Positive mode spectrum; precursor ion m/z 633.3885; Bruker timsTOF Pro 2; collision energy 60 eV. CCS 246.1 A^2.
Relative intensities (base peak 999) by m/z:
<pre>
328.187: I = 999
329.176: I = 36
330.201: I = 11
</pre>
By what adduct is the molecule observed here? [2M+Na]+
Which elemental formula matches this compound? C18H27NO3
Which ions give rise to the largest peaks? 328.187 C18H27NNaO3+
